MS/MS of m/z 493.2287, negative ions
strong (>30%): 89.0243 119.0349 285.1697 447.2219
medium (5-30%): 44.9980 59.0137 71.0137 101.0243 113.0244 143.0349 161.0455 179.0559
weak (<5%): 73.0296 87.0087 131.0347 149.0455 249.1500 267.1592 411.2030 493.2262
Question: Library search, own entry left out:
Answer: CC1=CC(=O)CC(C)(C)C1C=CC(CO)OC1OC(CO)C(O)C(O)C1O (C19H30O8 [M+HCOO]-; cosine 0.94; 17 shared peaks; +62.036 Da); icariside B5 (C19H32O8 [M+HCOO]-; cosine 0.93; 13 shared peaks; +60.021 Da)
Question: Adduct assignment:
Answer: [M+HCOO]-
Question: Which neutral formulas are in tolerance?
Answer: C22H35ClF2N2O3 (+0.2 ppm), C21H36O10 (-0.8 ppm), C26H38ClO2P (+1.6 ppm), C20H39F3O3S2 (+2.7 ppm); 69 CHNOPSFCl formulas within 5 ppm
Question: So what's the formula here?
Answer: C21H36O10
Question: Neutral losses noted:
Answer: CH2O2 (formic acid from the adduct) to 447.2219
Question: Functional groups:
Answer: ketone; alcohol; glycoside
Question: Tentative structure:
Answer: CC(C)(OC1OC(CO)C(O)C(O)C1O)C1CCC(O)(CO)C2CC(=O)C(C)(O)C2C1
Question: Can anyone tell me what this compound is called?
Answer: Atractyloside A
Question: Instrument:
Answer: Orbitrap ID-X
Question: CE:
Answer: NCE 30
